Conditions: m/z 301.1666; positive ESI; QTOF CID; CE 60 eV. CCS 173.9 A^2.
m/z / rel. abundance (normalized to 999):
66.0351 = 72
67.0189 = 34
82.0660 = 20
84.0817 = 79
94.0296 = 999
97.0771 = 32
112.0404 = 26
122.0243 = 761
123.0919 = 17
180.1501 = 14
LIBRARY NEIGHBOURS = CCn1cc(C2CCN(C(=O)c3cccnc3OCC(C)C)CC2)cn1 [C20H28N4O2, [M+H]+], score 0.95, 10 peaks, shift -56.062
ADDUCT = [M+H]+
FORMULA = C16H20N4O2
FRAGMENTS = 122.0243 C6H4NO2+; 94.0296 C5H4NO+; 84.0817 C5H10N+; 67.0189 C4H3O+; 66.0351 C4H4N+
DIAGNOSTIC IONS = 84.0817 = tetrahydropyridinium (piperidine type)
SMILES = CCn1cc(C2CCN(C(=O)c3cccnc3O)CC2)cn1
